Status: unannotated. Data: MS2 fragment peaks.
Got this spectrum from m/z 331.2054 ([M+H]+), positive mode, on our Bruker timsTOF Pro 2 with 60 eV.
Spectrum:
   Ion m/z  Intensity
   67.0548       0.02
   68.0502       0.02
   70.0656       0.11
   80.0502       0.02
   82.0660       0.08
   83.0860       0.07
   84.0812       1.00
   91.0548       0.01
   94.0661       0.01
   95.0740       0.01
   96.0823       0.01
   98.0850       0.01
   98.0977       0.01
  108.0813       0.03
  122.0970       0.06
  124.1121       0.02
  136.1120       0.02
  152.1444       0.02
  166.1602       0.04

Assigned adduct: [M+H]+. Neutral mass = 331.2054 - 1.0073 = 330.1981 Da.
Of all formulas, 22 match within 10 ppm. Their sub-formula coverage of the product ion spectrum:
C14H24F2N6O +0.5 ppm, 100%
C16H30N2O3S +1.2 ppm, 100%
C16H28ClFN4 -1.6 ppm, 100%
C17H23FN6 +3.9 ppm, 100%
Tie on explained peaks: C16H30N2O3S vs C17H23FN6. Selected C16H30N2O3S at +1.2 ppm, RDBE 3.
Observed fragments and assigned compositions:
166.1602 C11H20N+, loss of C5H11NO3S
122.0970 C8H12N+, loss of C8H19NO3S
108.0813 C7H10N+, loss of C9H21NO3S
84.0812 C5H10N+, loss of C11H21NO3S
83.0860 C6H11+, loss of C10H20N2O3S
82.0660 C5H8N+, loss of C11H23NO3S
70.0656 C4H8N+, loss of C12H23NO3S; pyrrolinium (proline/pyrrolidine immonium)
Candidate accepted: COCC1(S(=O)(=O)NCC2CCCN2C2CCCCC2)CC1, C16H30N2O3S.
Alternative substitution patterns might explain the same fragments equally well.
